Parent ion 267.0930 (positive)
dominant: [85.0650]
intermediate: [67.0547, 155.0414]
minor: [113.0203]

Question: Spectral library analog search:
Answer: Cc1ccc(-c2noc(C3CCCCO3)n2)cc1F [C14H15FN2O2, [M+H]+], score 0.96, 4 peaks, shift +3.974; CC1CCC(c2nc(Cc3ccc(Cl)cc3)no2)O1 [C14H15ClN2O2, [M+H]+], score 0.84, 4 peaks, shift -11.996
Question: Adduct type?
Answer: [M+H]+
Question: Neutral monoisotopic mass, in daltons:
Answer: 266.0867
Question: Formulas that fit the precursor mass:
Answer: C10H16ClF5 (-1.3 ppm), C13H12F2N2O2 (-3.6 ppm), C14H16FO2P (-5.5 ppm); 27 CHNOPSFCl formulas within 10 ppm
Question: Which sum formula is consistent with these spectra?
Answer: C13H12F2N2O2
Question: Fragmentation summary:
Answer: 155.0414 C7H5F2N2+, 85.0650 C5H9O+, 67.0547 C5H7+
Question: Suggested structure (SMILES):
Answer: Fc1ccc(-c2noc(C3CCCCO3)n2)cc1F
Question: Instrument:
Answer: Bruker timsTOF Pro 2
Question: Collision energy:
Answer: 20/40/60 eV combined
Question: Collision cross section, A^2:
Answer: 156.5
